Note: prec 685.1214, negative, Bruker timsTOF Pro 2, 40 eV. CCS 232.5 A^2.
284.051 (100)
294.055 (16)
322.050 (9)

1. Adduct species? [2M-H]-
2. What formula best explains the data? C13H14FN3O5S
3. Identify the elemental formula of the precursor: C26H27F2N6O10S2-
4. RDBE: 8
5. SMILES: Cn1nccc1CNS(=O)(=O)c1ccc(OCC(=O)O)c(F)c1
